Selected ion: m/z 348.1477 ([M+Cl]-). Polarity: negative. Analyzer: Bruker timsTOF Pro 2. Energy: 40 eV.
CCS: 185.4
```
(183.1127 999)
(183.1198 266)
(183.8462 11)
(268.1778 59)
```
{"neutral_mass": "313.1790", "formula": "C18H23N3O2", "fragments": "268.1778 C17H22N3-, 183.1127 C9H15N2O2-", "smiles": "O=C(O)C1(CN2CCN(Cc3cc4ccccc4[nH]3)CC2)CC1"}
